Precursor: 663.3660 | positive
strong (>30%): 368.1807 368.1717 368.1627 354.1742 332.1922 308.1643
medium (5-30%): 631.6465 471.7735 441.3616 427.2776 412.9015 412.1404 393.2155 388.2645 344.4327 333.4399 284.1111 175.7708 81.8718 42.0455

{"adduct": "[2M+H]+", "formula": "C17H22FN5O", "precursor_ion": "C34H45F2N10O2+", "rdbe": "9", "groups": "amide; secondary amine; benzene ring; aryl fluoride", "smiles": "CC(C)c1nc(C(=O)N2CCCNCC2)nn1-c1ccccc1F", "instrument": "Bruker timsTOF Pro 2", "collision_energy": "20/40/60 eV combined"}
